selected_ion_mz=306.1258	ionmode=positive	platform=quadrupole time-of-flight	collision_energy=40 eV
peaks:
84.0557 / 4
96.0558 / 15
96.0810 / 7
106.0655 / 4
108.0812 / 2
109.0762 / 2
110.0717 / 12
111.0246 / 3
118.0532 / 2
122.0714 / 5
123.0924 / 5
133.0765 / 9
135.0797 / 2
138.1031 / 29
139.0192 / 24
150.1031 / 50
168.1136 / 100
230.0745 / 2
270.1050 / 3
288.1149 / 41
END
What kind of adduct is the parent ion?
[M+H]+
Empirical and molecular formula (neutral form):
C15H16FN3O3
Which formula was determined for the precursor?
C15H17FN3O3+
For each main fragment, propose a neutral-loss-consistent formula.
288.1149 C15H15FN3O2+, 168.1136 C8H14N3O+, 150.1031 C8H12N3+, 139.0192 C7H4FO2+, 138.1031 C7H12N3+, 133.0765 C8H9N2+, 110.0717 C5H8N3+, 96.0558 C4H6N3+
Give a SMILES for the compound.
O=C(Nc1cc(C2CCOCC2)[nH]n1)c1cc(F)ccc1O
